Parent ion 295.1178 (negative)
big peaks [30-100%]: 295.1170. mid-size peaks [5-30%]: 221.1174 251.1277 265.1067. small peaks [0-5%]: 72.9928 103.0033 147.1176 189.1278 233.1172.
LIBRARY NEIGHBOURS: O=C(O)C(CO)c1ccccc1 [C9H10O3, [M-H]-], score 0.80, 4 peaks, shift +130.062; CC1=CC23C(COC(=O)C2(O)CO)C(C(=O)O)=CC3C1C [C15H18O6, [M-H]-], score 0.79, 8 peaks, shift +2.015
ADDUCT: [M-H]-
CANDIDATE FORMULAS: C9H21N4O5P (+0.4 ppm), C12H12N10 (+1.5 ppm), C13H22F2O3S (-2.3 ppm), C15H20O6 (-3.1 ppm); 13 CHNOPSFCl formulas within 5 ppm
FORMULA: C15H20O6
PRECURSOR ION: C15H19O6-
SMILES: CC1(C)CC2C=C(C(=O)O)C3COC(=O)C(O)(CO)C23C1
INSTRUMENT: Orbitrap ID-X
COLLISION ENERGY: 20% (normalized)
